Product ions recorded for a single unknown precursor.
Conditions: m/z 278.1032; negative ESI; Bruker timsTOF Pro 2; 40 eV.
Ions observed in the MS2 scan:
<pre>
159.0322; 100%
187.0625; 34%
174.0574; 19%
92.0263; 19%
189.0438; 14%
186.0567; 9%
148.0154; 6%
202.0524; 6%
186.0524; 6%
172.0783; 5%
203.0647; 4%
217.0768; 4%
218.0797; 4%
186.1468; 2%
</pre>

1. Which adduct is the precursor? [M-H]-
2. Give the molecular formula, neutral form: C14H17NO5
3. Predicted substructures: carboxylic acid, amide, methoxy, benzene ring, pyrrolidine
4. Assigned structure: COc1ccc(C(=O)N2CCCC2C(=O)O)c(OC)c1
